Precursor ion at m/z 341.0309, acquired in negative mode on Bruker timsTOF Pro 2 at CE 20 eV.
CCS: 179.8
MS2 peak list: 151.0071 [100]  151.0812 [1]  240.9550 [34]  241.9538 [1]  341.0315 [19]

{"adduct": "[M-H]-", "candidate_formulas": "C9H18Cl2F2N2O3S (-0.4 ppm), C13H15ClN4OS2 (+1.7 ppm), C16H11N2O5P (-7.0 ppm), C15H9F3O6 (+8.9 ppm); 130 CHNOPSFCl formulas within 10 ppm", "formula": "C13H15ClN4OS2", "rdbe": "8", "smiles": "CC(C)NC(=O)CSc1nnc(Nc2ccccc2Cl)s1", "name": "2-({5-[(2-chlorophenyl)amino]-1,3,4-thiadiazol-2-yl}sulfanyl)-N-(propan-2-yl)acetamide"}
